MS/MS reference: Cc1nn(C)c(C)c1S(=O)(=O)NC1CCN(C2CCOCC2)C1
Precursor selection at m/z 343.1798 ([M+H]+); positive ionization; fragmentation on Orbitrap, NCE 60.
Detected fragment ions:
m=43.0179 i=20 [C2H3O+]
m=55.0542 i=28 [C4H7+]
m=56.0495 i=58 [C3H6N+]
m=57.0699 i=23 [C4H9+]
m=67.0542 i=43 [C5H7+]
m=68.0494 i=14 [C4H6N+]
m=70.0651 i=37 [C4H8N+]
m=82.0651 i=15 [C5H8N+]
m=110.0964 i=21 [C7H12N+]
m=111.0917 i=67 [C6H11N2+]
m=125.0710 i=13
m=173.0381 i=100 [C6H9N2O2S+]
